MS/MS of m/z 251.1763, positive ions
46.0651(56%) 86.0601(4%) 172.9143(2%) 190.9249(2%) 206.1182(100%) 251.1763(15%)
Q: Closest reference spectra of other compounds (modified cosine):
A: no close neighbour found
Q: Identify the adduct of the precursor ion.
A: [M+H]+
Q: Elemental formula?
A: C14H22N2O2
Q: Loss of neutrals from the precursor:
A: C2H7N (dimethylamine or ethylamine) to 206.1182
Q: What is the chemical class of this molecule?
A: Benzenoids > Benzene and substituted derivatives > Phenoxy compounds
Q: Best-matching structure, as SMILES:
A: CCN(C)C(=O)Oc1cccc(C(C)N(C)C)c1
Q: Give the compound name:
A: rivastigmine
Q: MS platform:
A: Orbitrap ID-X
Q: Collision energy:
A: 15% (normalized)
